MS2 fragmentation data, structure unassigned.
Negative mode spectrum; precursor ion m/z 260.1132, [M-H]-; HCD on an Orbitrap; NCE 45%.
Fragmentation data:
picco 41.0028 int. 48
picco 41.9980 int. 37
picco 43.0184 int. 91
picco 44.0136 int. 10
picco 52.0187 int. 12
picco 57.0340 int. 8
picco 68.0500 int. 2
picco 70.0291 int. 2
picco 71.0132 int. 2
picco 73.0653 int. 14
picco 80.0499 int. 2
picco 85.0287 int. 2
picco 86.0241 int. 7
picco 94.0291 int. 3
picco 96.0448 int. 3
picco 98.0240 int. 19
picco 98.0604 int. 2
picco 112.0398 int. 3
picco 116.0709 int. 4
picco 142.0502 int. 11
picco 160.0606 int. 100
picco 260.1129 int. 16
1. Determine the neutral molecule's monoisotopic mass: 261.1212
2. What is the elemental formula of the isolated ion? C11H18NO6-
3. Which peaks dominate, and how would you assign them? 160.0606 C6H10NO4-, 43.0184 C2H3O-, 41.0028 C2HO-
4. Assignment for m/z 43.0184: C2H3O-
5. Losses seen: C5H8O2 (C5H8O2 (Boc group as isobutene + CO2)) to 160.0606
6. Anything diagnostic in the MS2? 41.9980 = cyanate
7. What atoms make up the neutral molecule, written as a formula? C11H19NO6
8. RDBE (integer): 3
9. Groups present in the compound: carboxylic acid, alcohol, carbamate, morpholine
10. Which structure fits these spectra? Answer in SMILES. CC(C)(C)OC(=O)N1CC(CO)OC(C(=O)O)C1
